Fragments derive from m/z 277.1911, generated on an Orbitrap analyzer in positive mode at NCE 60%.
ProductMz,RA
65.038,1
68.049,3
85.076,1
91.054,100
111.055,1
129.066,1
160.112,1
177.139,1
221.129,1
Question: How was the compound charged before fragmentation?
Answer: [M+H]+
Question: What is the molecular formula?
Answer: C16H24N2O2
Question: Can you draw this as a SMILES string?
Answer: CC(C)(C)OC(=O)NC1CCN(Cc2ccccc2)C1
